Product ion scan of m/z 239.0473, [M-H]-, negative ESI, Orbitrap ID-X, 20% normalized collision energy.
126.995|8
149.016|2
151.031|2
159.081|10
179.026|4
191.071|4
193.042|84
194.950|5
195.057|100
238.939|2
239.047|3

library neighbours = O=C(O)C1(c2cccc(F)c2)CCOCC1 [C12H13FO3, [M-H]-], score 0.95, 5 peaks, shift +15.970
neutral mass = 240.0553
formula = C12H13ClO3
precursor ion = C12H12ClO3-
fragments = 195.057 C11H12ClO-; 193.042 C11H10ClO-; 159.081 C11H11O-
smiles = O=C(O)C1(c2ccc(Cl)cc2)CCOCC1
